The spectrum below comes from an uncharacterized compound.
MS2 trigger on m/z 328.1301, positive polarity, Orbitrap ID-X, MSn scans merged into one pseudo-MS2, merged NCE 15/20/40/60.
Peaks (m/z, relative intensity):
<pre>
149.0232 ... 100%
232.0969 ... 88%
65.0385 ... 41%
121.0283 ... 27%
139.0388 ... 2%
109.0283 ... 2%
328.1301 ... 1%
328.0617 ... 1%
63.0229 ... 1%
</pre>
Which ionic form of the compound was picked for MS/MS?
[M+H]+
Mass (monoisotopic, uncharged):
327.1219
Suggest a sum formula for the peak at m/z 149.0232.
C8H5O3+
Identify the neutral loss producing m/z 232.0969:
C4H4N2O
Best-fit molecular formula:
C17H17N3O4
In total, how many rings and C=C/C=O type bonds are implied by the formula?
11
Which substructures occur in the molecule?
amide; benzene ring; piperidine; pyrimidine
Translate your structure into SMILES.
C1CC(Oc2ccncn2)CN(C(=O)c2ccc3c(c2)OCO3)C1
